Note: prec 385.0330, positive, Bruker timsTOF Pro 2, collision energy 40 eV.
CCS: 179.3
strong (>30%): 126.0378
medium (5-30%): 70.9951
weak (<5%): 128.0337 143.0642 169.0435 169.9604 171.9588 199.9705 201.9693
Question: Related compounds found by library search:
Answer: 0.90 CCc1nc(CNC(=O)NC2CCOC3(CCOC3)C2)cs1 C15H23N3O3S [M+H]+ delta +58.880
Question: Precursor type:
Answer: [M+H]+
Question: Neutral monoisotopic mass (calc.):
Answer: 384.0256
Question: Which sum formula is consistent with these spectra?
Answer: C14H17BrN4O2S
Question: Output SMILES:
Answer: CCc1nc(CNC(=O)NCc2cc(Br)cnc2OC)cs1
